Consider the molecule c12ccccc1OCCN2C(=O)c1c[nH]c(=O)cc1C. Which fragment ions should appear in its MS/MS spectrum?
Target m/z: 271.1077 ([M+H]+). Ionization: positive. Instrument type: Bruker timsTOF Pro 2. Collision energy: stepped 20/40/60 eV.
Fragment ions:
80.050 15 C5H6N+
91.042 5 C6H5N+
92.049 2 C6H6N+
106.065 4 C7H8N+
108.045 44 C6H6NO+
120.045 4 C7H6NO+
134.061 6 C8H8NO+
136.040 64 C7H6NO2+
138.054 8 C7H8NO2+
226.086 2 C14H12NO2+
255.077 5 C14H11N2O3+
271.108 100 C15H15N2O3+
CCS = 161.7
